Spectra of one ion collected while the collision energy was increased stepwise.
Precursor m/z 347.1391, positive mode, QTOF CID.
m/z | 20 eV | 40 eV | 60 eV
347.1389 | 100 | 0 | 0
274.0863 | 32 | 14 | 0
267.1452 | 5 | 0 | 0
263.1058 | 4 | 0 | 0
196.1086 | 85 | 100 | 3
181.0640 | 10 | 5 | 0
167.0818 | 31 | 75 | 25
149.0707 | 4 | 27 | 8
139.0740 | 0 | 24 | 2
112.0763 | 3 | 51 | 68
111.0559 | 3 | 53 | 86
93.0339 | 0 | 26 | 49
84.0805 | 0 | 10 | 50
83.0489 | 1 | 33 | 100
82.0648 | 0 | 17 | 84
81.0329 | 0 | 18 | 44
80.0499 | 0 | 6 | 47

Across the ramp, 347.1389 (C13H23N4O5S+) is the base peak at the low end and 83.0489 (C5H7O+) at the high end.
{"adduct": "[M+H]+", "fragments": "274.0863 C10H16N3O4S+; 196.1086 C9H14N3O2+; 181.0640 C5H13N2O3S+; 167.0818 C8H11N2O2+; 149.0707 C8H9N2O+; 112.0763 C6H10NO+; 111.0559 C5H7N2O+; 83.0489 C5H7O+", "formula": "C13H22N4O5S", "smiles": "CCNC(=O)CN(CC1CCC(c2nc(C)no2)O1)S(C)(=O)=O", "name": "N-ethyl-2-(N-{[(2R,5S)-5-(3-methyl-1,2,4-oxadiazol-5-yl)oxolan-2-yl]methyl}methanesulfonamido)acetamide"}
